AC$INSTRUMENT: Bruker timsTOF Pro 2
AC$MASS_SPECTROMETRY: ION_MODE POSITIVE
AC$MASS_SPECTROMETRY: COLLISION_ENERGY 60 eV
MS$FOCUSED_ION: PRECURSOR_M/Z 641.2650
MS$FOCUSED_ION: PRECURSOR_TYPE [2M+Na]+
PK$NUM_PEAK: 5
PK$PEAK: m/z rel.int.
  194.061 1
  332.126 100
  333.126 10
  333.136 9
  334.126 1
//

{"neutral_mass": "309.1376", "precursor_ion": "C32H40F2N2NaO8+", "formula": "C16H20FNO4", "rdbe": "7", "groups": "carboxylic acid; amide; methoxy; benzene ring; piperidine; aryl fluoride", "smiles": "COc1ccc(CCC(=O)N2CCCC(C(=O)O)C2)cc1F"}
